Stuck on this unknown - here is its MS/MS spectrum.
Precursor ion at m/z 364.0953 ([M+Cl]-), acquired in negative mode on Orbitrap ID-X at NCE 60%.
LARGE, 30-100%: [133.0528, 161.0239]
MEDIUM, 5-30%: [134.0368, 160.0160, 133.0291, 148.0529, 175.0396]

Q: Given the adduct [M+Cl]-, what is the neutral mass? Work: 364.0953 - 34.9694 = 329.1259 Da.
Note: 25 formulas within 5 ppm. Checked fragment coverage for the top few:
C18H19NO5 -1.3 ppm, 100%
C13H20ClN5O3 +1.3 ppm, 100%
C12H20N5O4P +1.8 ppm, 100%
Candidate C18H19NO5 preferred (-1.3 ppm, RDBE 10); candidates such as C13H20ClN5O3 achieve the same coverage only with more heteroatom kinds.
My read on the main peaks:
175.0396 C10H7O3-, loss of C8H12ClNO2
161.0239 C9H5O3-, loss of C9H14ClNO2
133.0528 C8H7NO-, loss of C10H12ClO4
133.0291 C8H5O2-, loss of C10H14ClNO3
These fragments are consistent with N-Feruloyloctopamine, C18H19NO5 (COc1cc(C=CC(=O)NCC(O)c2ccc(O)cc2)ccc1O).
Compound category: Hydroxycinnamic acids and derivatives
